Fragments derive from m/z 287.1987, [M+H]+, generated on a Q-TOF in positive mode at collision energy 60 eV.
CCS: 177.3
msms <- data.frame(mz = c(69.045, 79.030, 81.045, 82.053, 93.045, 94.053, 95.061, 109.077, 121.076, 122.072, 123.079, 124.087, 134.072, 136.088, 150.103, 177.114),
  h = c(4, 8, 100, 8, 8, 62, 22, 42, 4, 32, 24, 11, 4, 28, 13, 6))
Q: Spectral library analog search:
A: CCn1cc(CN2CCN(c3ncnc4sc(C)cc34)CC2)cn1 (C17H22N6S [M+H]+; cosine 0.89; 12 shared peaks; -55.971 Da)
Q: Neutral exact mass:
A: 286.1906
Q: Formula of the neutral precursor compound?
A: C15H22N6
Q: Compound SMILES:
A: n1cc(CN2CCN(c3ccnc(C)n3)CC2)cn1CC
